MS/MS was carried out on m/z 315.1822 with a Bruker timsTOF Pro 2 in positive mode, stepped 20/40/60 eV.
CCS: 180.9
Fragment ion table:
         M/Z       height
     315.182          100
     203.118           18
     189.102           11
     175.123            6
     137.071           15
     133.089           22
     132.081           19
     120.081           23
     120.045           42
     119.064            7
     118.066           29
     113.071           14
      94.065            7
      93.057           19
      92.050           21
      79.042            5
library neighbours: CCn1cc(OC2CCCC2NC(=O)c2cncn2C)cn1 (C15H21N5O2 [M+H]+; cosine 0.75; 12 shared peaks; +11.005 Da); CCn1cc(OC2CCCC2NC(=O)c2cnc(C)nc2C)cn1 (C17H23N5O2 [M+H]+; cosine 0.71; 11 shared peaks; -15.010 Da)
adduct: [M+H]+
candidate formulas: C10H22N10S (-0.1 ppm), C17H22N4O2 (+2.1 ppm), C12H22F4N4O (+6.2 ppm), C15H21F3N4 (+9.8 ppm); 28 CHNOPSFCl formulas within 10 ppm
formula: C17H22N4O2
fragments: 203.118 C12H15N2O+; 189.102 C11H13N2O+; 137.071 C7H9N2O+; 120.045 C7H6NO+; 113.071 C5H9N2O+; 94.065 C6H8N+; 93.057 C6H7N+; 92.050 C6H6N+
smiles: CCn1cc(OC2CCCC2NC(=O)c2ccncc2C)cn1
